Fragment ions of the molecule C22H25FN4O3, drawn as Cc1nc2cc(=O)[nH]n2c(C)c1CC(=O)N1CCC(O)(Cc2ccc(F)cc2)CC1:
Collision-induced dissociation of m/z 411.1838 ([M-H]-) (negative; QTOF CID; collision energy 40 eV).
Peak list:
30-100%:
176.083 [C9H10N3O-], 219.089 [C10H11N4O2-]
5-30%:
109.046 [C7H6F-], 148.088 [C8H10N3-], 188.082 [C10H10N3O-], 202.061 [C10H8N3O2-], 203.069, 231.087 [C11H11N4O2-], 301.131 [C15H17N4O3-]
0-5%:
174.067 [C9H8N3O-], 188.088 [C12H11FN-]
Ion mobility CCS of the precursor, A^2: 190.8
